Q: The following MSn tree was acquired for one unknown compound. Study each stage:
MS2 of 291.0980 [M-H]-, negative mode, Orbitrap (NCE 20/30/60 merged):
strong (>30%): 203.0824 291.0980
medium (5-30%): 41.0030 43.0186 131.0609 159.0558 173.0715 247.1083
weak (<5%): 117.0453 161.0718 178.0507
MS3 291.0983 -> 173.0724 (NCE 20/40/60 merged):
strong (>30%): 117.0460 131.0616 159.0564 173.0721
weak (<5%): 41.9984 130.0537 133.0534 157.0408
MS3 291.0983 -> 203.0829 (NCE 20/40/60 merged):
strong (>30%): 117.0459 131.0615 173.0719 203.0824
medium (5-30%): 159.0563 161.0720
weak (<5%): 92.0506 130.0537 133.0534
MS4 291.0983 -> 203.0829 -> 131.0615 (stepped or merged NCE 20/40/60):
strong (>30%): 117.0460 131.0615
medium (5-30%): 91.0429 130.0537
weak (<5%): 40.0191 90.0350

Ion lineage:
C14H15N2O5- -(C4H6O4)-> C10H9N2O-
C14H15N2O5- -(C3H4O3)-> C11H11N2O2- -(C3H4O2)-> C8H7N2-
{"formula": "C14H16N2O5", "smiles": "CC(=O)Nc1ccc(C(=O)N2CCOC(C(=O)O)C2)cc1"}
